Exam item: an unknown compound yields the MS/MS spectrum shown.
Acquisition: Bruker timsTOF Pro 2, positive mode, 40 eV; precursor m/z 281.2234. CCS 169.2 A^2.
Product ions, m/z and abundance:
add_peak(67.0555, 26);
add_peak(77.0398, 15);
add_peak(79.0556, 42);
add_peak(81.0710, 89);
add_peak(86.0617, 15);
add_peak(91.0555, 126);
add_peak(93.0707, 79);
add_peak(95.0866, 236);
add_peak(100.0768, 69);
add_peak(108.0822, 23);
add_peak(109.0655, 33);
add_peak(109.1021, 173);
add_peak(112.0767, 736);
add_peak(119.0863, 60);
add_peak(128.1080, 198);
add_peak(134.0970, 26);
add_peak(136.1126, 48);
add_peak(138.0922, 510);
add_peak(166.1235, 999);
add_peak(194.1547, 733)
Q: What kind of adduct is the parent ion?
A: [M+H]+
Q: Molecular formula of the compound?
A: C16H28N2O2
Q: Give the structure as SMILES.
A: CC(CN1CCOCC1)NC(=O)C1(C2CCC2)CCC1
